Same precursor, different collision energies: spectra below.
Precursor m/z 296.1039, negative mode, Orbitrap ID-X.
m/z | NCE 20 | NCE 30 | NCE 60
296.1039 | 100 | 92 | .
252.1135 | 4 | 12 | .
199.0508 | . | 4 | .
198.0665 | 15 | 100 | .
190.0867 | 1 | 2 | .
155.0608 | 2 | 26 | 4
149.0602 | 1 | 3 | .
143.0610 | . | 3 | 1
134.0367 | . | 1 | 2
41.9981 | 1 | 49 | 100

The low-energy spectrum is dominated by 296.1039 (C16H14N3O3-), the high-energy spectrum by 41.9981 (CNO-).
1. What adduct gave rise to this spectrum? [M-H]-
2. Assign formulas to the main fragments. 252.1135 C15H14N3O-, 198.0665 C11H8N3O-, 155.0608 C10H7N2-, 41.9981 CNO-
3. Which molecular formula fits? C16H15N3O3
4. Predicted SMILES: O=C(NCC1(C(=O)O)CC1)c1ccc(-c2ccccn2)nc1
